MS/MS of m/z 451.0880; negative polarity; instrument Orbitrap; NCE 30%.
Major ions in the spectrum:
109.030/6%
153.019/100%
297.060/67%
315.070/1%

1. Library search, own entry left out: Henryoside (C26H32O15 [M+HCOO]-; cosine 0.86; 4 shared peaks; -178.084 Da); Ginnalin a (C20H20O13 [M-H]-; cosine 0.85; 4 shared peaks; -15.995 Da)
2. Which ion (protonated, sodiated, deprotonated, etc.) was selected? [M-H]-
3. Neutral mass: 452.0955
4. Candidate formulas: C18H22ClN6O2PS (+0.4 ppm), C20H20O12 (-0.4 ppm), C13H17FN6O11 (+3.0 ppm); 184 CHNOPSFCl formulas within 5 ppm
5. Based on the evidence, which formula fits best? C20H20O12
6. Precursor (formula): C20H19O12-
7. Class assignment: Benzenoids > Benzene and substituted derivatives > Benzoic acids and derivatives
8. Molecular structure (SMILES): O=C(OCC1OC(OC(=O)c2ccc(O)c(O)c2)C(O)C(O)C1O)c1ccc(O)c(O)c1
9. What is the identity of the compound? [(2R,3S,4S,5R,6S)-6-(3,4-dihydroxybenzoyl)oxy-3,4,5-trihydroxyoxan-2-yl]methyl 3,4-dihydroxybenzoate
